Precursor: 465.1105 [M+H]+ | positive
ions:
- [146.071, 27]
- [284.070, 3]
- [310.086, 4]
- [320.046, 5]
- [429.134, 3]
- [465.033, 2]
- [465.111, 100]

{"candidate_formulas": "C22H18Cl2N8 (+0.2 ppm), C18H25ClN2O8S (+2.6 ppm), C15H19F6N4O4P (-3.4 ppm), C15H20F4N2O10 (-4.7 ppm), C18H18FN6O6P (+4.9 ppm); 201 CHNOPSFCl formulas within 5 ppm", "formula": "C22H18Cl2N8", "fragments": "320.046 C14H12Cl2N5+, 310.086 C16H13ClN5+, 146.071 C8H8N3+", "class": "Organoheterocyclic compounds > Diazines > Pyrimidines and pyrimidine derivatives", "smiles": "Cc1cnc(-c2cnc(NCCNc3ccc(C#N)cn3)nc2-c2ccc(Cl)cc2Cl)[nH]1", "instrument": "Orbitrap ID-X", "collision_energy": "NCE 20%"}
